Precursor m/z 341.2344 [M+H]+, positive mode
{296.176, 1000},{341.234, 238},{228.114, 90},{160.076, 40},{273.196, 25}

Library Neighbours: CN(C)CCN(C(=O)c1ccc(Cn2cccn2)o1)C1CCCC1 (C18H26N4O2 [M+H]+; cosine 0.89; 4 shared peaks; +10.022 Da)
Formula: C20H28N4O
Precursor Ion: C20H29N4O+
Fragments: 296.176 C18H22N3O+, 228.114 C13H14N3O+
Groups: amide; tertiary amine; benzene ring; imidazole
Smiles: CN(C)CCN(C(=O)c1ccc(Cn2ccnc2)cc1)C1CCCC1
Instrument: Bruker timsTOF Pro 2
Collision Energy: 20 eV
Ccs: 193.4
